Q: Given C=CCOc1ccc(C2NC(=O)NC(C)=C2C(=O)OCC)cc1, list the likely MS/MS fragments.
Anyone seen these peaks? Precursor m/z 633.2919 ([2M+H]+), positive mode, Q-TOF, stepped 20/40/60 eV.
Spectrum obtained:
#1 162.092|7 = C10H12NO+
#2 183.078|7 = C8H11N2O3+
#3 187.076|12 = C12H11O2+
#4 188.073|7 = C11H10NO2+
#5 200.108|13 = C13H14NO+
#6 228.103|25 = C14H14NO2+
#7 229.099|6 = C13H13N2O2+
#8 257.118|6 = C16H17O3+
#9 271.109|6 = C15H15N2O3+
#10 274.144|21 = C16H20NO3+
#11 300.124|6 = C17H18NO4+
#12 317.151|100 = C17H21N2O4+
